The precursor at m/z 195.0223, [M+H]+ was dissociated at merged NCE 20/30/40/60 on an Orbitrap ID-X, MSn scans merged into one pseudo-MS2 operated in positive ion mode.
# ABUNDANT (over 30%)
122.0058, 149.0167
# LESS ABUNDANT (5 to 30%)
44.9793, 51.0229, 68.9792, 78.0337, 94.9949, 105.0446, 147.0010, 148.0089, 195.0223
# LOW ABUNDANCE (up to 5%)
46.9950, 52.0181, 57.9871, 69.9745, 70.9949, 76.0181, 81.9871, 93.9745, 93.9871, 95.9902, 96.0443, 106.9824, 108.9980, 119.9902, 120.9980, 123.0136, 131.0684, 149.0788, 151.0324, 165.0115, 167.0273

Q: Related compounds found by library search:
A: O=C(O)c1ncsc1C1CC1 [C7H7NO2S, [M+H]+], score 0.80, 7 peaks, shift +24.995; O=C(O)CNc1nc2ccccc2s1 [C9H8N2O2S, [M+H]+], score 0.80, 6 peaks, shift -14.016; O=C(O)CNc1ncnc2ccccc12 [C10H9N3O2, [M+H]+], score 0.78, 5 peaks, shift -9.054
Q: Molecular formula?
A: C8H6N2O2S
Q: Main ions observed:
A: 149.0167 C7H5N2S+; 148.0089 C7H4N2S+; 147.0010 C7H3N2S+
Q: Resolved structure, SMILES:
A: Cc1csc2c(C(=O)O)ncnc12
Q: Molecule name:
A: 7-methylthieno[3,2-d]pyrimidine-4-carboxylic acid
